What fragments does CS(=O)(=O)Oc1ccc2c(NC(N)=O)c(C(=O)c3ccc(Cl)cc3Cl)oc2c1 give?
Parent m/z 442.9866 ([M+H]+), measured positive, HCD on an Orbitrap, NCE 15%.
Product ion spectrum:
  (425.962,24)
  (399.982,74)
  (242.062,16)
  (172.956,100)
  (135.080,21)
  (119.086,17)
